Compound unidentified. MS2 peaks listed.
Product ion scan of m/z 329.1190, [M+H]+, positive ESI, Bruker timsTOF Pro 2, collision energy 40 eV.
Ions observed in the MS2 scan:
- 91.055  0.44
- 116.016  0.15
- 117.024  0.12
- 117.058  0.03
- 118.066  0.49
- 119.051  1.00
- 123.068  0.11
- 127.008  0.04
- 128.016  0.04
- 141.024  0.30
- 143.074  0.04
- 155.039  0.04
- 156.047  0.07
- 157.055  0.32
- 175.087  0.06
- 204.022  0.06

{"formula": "C15H16N6OS", "smiles": "c1(SCc2noc(-c3ccccc3C)n2)nnc(N)n1CC=C", "name": "5-({[5-(2-methylphenyl)-1,2,4-oxadiazol-3-yl]methyl}sulfanyl)-4-(prop-2-en-1-yl)-4H-1,2,4-triazol-3-amine"}
